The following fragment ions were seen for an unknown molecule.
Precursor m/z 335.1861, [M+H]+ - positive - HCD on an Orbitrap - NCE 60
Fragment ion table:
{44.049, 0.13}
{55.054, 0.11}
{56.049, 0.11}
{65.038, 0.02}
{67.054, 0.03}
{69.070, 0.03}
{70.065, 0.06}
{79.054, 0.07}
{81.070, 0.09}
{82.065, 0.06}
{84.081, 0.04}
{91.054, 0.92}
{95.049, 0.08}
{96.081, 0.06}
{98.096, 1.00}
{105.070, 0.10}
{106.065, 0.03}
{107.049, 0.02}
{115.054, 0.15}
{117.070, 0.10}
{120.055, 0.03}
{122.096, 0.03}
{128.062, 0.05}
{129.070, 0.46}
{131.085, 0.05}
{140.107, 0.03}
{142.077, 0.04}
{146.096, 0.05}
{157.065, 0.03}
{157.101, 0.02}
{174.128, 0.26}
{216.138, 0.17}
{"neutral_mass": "334.1794", "precursor_ion": "C20H23N4O+", "formula": "C20H22N4O", "rdbe": "12", "groups": "amide; benzene ring", "smiles": "n1nn(CC(=O)N2CCCCCC2c2ccccc2)c2ccccc12"}
